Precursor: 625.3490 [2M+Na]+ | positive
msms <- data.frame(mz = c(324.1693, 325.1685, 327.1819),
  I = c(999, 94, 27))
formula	C17H23N3O2
fragments	324.1693 C17H23N3NaO2+
instrument	Bruker timsTOF Pro 2
collision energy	20 eV
ccs	262.9
